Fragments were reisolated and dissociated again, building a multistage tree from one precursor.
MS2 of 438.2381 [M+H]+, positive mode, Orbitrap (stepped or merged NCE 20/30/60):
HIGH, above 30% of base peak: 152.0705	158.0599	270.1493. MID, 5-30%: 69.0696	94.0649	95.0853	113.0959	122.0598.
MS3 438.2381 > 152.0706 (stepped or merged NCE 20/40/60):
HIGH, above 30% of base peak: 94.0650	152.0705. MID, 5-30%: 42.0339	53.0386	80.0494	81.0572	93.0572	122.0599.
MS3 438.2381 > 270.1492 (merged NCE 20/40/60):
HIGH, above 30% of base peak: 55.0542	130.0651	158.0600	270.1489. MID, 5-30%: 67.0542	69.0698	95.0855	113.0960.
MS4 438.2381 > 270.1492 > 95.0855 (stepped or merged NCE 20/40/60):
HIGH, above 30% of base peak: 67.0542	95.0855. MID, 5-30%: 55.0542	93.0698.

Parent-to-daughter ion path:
C25H32N3O4+ -(C17H22N2O2)-> C8H10NO2+
C25H32N3O4+ -(C8H12N2O2)-> C17H20NO2+ -(C10H9NO2)-> C7H11+
- Predicted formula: C25H31N3O4
- Structure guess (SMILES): COc1cc(C)[nH]c(=O)c1CNC(=O)c1c(C)n(C(C)C2CCOCC2)c2ccccc12
